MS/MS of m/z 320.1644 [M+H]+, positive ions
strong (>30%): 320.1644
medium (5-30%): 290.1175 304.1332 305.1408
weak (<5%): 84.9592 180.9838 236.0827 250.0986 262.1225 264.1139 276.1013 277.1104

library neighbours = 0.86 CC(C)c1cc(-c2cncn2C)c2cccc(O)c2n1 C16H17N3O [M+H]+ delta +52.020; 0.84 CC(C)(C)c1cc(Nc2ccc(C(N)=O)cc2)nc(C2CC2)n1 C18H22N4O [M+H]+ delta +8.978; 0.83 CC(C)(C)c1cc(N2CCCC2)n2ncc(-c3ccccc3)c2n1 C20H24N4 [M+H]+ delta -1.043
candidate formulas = C21H21NO2 (-0.3 ppm), C14H21N7S (-2.5 ppm), C16H24F3NS (-3.2 ppm), C16H21F4NO (+3.7 ppm); 16 CHNOPSFCl formulas within 5 ppm
formula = C21H21NO2
fragments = 305.1408 C20H19NO2+, 304.1332 C20H18NO2+, 290.1175 C19H16NO2+
neutral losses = CH3 (a methyl radical) to 305.1408
class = Benzenoids > Phenanthrenes and derivatives
smiles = Cc1nc2c(o1)c1c3c(ccc1c1occ(C)c21)C(C)(C)CCC3
name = Neosalvianen
main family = Lamiaceae
instrument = Orbitrap ID-X
collision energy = stepped or merged NCE 20/60
